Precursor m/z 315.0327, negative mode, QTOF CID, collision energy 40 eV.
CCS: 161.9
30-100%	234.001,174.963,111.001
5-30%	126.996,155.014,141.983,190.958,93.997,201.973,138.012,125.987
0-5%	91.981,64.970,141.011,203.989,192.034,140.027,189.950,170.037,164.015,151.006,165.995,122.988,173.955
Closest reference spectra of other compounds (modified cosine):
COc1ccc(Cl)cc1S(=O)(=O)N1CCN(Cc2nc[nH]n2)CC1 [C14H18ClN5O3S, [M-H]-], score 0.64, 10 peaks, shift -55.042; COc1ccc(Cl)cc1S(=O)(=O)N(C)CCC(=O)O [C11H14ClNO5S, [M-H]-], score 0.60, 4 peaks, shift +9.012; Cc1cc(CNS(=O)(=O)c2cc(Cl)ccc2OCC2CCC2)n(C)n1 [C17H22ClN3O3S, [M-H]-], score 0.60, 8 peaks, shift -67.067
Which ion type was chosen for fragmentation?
[M-H]-
Which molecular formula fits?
C11H13ClN4O3S
Structure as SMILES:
COc1ccc(Cl)cc1S(=O)(=O)N(C)Cc1nnc[nH]1
Name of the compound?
5-chloro-2-methoxy-N-methyl-N-[(4H-1,2,4-triazol-3-yl)methyl]benzene-1-sulfonamide
